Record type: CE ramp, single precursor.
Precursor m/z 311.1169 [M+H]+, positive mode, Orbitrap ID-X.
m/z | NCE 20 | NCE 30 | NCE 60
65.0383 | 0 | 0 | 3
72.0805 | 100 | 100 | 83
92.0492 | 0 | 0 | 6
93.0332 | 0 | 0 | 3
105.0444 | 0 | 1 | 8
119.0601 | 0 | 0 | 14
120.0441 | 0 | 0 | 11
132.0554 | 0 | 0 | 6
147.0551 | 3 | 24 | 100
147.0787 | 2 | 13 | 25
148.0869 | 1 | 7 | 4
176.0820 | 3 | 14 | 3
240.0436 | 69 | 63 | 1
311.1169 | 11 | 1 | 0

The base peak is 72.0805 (C4H10N+) when the collision energy is low and 147.0551 (C8H7N2O+) when it is high.
Composition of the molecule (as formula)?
C13H18N4O3S
Enter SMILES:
O=S(=O)(NCCn1cc(-c2ccoc2)cn1)N1CCCC1
